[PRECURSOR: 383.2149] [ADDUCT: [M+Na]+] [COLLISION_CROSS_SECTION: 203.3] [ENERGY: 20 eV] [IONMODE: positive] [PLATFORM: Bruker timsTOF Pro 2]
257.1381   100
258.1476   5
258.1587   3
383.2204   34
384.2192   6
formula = C18H28N6O2
fragments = 257.1381 C12H18N4NaO+
groups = lactam; secondary amine; pyrazole
smiles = c1(C)c(C2C(NCc3noc(C(C)(C)C)n3)CC(=O)N2C)c(C)nn1C
